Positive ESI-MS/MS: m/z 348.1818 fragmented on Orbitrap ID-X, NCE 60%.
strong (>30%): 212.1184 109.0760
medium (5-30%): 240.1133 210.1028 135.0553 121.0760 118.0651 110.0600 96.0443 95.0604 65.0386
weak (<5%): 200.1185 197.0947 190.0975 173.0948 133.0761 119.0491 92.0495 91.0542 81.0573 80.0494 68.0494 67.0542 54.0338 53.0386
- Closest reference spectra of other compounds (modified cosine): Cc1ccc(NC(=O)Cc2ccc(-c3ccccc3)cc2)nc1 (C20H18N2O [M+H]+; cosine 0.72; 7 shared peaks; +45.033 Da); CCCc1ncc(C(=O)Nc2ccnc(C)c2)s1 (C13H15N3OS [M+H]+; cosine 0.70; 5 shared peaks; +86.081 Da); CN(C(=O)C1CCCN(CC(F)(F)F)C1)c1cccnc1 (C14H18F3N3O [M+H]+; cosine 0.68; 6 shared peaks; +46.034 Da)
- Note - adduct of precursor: [M+H]+
- Neutral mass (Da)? 347.1746
- Formula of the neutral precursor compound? C20H21N5O
- Which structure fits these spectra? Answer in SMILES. Cc1cccc(-c2nnc3n2CC(C(=O)Nc2cc(C)ccn2)CC3)c1
